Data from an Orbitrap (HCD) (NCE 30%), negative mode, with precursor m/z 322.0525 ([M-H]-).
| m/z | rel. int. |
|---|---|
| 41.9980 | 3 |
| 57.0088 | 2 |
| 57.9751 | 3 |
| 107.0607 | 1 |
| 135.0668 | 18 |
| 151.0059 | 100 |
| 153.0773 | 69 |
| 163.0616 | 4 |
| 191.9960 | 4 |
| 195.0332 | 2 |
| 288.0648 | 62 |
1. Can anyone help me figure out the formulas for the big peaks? 153.0773 C6H9N4O-; 135.0668 C6H7N4-; 57.9751 CNS-
2. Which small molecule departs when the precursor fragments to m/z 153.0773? C7H4ClNS
3. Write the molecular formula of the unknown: C13H14ClN5OS
4. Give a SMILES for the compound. Cc1nn(C)cc1C(=O)NNC(=S)Nc1ccc(Cl)cc1
5. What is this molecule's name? N-(4-chlorophenyl)-2-[(1,3-dimethyl-1H-pyrazol-4-yl)carbonyl]hydrazinecarbothioamide
